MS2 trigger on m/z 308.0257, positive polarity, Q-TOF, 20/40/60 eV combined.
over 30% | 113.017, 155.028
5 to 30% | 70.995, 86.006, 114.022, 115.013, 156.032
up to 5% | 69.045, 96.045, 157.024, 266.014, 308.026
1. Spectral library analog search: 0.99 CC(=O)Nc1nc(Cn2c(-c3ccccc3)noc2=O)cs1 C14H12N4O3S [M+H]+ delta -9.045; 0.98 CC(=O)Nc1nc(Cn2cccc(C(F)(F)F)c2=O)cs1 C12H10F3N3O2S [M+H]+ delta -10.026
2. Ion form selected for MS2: [M+H]+
3. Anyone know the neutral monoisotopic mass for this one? 307.0182
4. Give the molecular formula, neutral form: C13H10ClN3O2S
5. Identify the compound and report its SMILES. CC(=O)Nc1nc(COc2ccc(C#N)c(Cl)c2)cs1
